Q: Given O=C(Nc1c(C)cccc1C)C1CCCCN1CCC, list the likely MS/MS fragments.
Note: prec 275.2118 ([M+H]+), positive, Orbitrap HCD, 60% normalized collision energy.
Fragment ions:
* (56.0493 6%)
* (84.0805 33%)
* (98.0962 10%)
* (126.1274 100%)
